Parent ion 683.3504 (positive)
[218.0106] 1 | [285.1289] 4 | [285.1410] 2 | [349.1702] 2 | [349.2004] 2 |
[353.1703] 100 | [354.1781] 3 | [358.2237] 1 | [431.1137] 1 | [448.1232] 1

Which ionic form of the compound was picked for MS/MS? [2M+Na]+. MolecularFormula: C16H22N6O2. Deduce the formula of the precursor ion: C32H44N12NaO4+. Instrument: Bruker timsTOF Pro 2. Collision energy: stepped 20/40/60 eV. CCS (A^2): 254.7.
